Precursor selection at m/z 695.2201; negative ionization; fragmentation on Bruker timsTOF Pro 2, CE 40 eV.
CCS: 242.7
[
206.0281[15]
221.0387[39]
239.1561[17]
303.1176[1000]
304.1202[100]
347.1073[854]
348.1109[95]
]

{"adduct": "[2M-H]-", "neutral_mass": "348.1144", "formula": "C17H20N2O4S", "smiles": "CCC1C(C(=O)O)CCN1S(=O)(=O)c1cccc2ccc(C)nc12", "name": "2-ethyl-1-[(2-methylquinolin-8-yl)sulfonyl]pyrrolidine-3-carboxylic acid"}
